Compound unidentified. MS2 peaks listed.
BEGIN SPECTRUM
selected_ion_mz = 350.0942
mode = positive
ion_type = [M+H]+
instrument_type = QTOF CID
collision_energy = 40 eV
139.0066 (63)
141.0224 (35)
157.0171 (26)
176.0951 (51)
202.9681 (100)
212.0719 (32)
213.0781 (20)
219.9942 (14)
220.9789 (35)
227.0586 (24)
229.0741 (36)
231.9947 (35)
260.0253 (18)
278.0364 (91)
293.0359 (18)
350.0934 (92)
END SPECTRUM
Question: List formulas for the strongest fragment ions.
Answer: 278.0364 C9H13ClN3O3S+, 260.0253 C9H11ClN3O2S+, 231.9947 C7H7ClN3O2S+, 219.9942 C6H7ClN3O2S+, 202.9681 C6H4ClN2O2S+
Question: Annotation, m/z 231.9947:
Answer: C7H7ClN3O2S+
Question: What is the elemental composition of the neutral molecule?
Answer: C13H20ClN3O4S
Question: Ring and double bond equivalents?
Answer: 5
Question: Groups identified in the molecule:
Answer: alcohol; aniline nitrogen; sulfonamide; pyridine; aryl chloride
Question: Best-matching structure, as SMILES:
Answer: O=S(=O)(NCC1CCOC1)c1cnc(NCCCO)c(Cl)c1
